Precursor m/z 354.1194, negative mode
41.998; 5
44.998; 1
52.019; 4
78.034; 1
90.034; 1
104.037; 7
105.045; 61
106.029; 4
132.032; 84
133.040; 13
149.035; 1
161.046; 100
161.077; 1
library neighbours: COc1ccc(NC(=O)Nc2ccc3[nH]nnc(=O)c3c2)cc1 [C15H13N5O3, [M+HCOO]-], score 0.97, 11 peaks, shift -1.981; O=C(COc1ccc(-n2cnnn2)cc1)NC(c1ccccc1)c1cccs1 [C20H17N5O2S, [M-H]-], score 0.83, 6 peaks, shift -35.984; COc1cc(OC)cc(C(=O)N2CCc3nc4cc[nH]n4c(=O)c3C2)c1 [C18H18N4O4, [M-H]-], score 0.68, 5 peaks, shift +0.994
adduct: [M+HCOO]-
neutral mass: 309.1226
formula: C16H15N5O2
precursor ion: C17H16N5O4-
diagnostic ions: 41.998 = cyanate
rdbe: 12
smiles: C(CNC(=O)Nc1ccc2[nH]nnc(=O)c2c1)c1ccccc1
instrument: Orbitrap ID-X
collision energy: 60% (normalized)
